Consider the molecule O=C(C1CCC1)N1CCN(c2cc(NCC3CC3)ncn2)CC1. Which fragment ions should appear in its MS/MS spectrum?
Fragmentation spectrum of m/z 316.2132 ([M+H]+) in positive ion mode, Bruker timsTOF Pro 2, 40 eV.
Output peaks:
strong (>30%): 180.1251 191.1298 234.1722 288.1824
medium (5-30%): 124.0762 137.0828 152.1074 192.1267 234.1357 262.1667 316.2140
Ion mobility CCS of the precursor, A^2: 187.1
